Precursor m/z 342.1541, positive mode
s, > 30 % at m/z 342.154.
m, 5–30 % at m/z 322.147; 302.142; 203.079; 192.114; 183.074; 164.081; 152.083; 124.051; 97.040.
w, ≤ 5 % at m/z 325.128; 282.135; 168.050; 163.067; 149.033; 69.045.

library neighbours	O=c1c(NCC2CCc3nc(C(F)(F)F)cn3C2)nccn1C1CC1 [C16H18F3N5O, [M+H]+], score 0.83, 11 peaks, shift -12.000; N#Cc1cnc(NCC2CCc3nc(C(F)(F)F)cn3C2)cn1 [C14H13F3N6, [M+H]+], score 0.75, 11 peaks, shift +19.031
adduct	[M+H]+
formula	C15H18F3N5O
fragments	322.147 C15H18F2N5O+, 152.083 C7H10N3O+, 124.051 C5H6N3O+
smiles	CCn1ccnc(NCC2CCc3nc(C(F)(F)F)cn3C2)c1=O
instrument	Bruker timsTOF Pro 2
collision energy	stepped 20/40/60 eV
ccs	169.9
